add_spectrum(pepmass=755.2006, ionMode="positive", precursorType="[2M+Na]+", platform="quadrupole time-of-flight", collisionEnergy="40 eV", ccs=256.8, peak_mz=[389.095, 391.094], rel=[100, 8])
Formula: C17H19FN2O4S
